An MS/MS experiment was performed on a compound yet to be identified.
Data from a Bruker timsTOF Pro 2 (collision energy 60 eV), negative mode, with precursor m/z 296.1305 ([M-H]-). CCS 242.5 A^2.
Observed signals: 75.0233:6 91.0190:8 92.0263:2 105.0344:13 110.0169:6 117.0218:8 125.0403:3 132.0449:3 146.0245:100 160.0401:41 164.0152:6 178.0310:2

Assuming [M-H]-, what neutral mass results? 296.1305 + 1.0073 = 297.1378 Da.
There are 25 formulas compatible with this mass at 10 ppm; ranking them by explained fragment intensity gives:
C15H20FNO4 +0.5 ppm, 100%
C18H19NO3 +4.3 ppm, 100%
C11H16FN7O2 +9.5 ppm, 100%
C11H19N7OS +2.0 ppm, 97%
C12H20N5O2P +7.8 ppm, 96%
No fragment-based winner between C15H20FNO4 and C18H19NO3; C15H20FNO4 is assigned (+0.5 ppm, RDBE 6).
Going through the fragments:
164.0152 C8H3FNO2-, loss of C7H16O2
160.0401 C9H6NO2-, loss of C6H13FO2
146.0245 C8H4NO2-, loss of C7H15FO2
110.0169 C6H3FO-, loss of C9H16NO3
105.0344 C7H5O-, loss of C8H14FNO3
91.0190 C6H3O-, loss of C9H16FNO3
75.0233 C6H3-, loss of C9H16FNO4
Putative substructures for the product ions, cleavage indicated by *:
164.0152 *N(*)C(=O)c1ccc(OC)cc1F
110.0169 *Oc1ccc(*)c(F)c1
105.0344 *c1ccc(OC)cc1*
Confirmed: COc1ccc(C(=O)N(CC(=O)O)CC(C)(C)C)c(F)c1 (C15H20FNO4).
